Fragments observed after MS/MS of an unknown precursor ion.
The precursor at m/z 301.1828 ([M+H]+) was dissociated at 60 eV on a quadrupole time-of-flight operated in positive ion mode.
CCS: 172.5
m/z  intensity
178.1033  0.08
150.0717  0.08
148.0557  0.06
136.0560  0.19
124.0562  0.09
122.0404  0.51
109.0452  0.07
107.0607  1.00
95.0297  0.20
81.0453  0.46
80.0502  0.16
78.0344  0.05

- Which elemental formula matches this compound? C17H21FN4
- What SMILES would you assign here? C=Cn1cc(CNC2CCCN(c3ccccc3F)C2)cn1
